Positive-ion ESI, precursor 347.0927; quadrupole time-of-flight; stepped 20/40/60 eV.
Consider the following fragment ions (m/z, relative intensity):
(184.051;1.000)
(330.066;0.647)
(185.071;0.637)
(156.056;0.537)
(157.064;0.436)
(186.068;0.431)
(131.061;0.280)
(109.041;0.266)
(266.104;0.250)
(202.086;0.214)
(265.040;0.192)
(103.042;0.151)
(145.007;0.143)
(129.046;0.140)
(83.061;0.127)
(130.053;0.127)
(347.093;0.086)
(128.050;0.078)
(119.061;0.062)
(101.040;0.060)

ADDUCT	[M+H]+
FRAGMENTS	330.066 C14H12N5O3S+, 265.040 C10H9N4O3S+, 184.051 C10H6N3O+, 156.056 C9H6N3+, 145.007 C4H5N2O2S+
NEUTRAL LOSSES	H3N (ammonia) to 330.066
FORMULA	C14H14N6O3S
SMILES	Cn1cc(S(=O)(=O)Nc2ccccc2-n2ccc(C(N)=O)n2)cn1
NAME	1-[2-(1-methyl-1H-pyrazole-4-sulfonamido)phenyl]-1H-pyrazole-3-carboxamide
